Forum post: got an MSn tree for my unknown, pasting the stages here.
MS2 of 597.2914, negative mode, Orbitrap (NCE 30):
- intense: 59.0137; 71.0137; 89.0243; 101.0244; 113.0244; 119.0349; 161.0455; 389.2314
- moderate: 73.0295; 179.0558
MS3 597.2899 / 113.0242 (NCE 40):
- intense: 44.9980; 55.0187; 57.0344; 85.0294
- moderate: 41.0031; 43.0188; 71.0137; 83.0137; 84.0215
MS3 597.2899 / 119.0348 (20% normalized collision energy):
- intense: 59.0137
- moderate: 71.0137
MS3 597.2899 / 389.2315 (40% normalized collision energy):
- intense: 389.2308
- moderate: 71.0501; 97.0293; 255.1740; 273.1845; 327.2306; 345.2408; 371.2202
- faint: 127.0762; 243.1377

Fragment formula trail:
C30H45O12-, minus C25H40O9 gives C5H5O3-
C30H45O12-, minus C26H38O8 gives C4H7O4-
C30H45O12-, minus C7H12O7 gives C23H33O5-
- What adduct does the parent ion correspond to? [M+HCOO]-
- What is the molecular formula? C29H44O10
- Class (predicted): Steroid lactones
- Can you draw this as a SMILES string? CC12CCC(OC3OC(CO)C(O)C(O)C3O)CC1(O)CCC1C2CCC2(C)C(C3=CC(=O)OC3)CCC12O
- Usual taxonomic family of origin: Apocynaceae
